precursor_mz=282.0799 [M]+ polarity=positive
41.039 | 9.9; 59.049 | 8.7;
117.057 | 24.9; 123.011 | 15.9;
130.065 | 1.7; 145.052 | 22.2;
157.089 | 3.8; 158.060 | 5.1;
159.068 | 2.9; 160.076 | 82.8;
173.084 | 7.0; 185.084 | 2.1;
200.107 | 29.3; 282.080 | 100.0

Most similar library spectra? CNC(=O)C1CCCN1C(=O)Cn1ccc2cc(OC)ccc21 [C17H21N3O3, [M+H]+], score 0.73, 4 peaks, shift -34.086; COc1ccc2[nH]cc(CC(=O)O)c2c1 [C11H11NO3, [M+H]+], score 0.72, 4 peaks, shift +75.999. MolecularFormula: C13H16NO4S+. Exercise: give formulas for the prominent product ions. 200.107 C13H14NO+, 160.076 C10H10NO+, 145.052 C9H7NO+, 123.011 C3H7O3S+, 117.057 C8H7N+. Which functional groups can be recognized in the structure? methoxy, sulfonic acid, benzene ring, pyridine. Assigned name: 3-(6-methoxyquinolin-1-ium-1-yl)propane-1-sulfonic acid. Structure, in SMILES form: c1cc[n+](CCCS(=O)(=O)O)c2ccc(OC)cc12. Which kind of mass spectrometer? Orbitrap ID-X. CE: stepped or merged NCE 20/45/60.
